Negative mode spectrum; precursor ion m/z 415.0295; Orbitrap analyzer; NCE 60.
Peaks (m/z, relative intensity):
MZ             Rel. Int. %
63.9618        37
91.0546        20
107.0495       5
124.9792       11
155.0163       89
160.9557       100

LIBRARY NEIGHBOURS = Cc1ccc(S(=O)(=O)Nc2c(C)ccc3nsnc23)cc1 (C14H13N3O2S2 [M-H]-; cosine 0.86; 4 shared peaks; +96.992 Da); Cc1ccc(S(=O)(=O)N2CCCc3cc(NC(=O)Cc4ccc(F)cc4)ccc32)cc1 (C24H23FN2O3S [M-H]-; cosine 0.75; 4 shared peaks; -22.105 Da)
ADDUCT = [M-H]-
FORMULA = C17H18Cl2N2O4S
GROUPS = amide; sulfonamide; benzene ring; aryl chloride
SMILES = Cc1ccc(S(=O)(=O)NNC(=O)CCCOc2ccc(Cl)cc2Cl)cc1
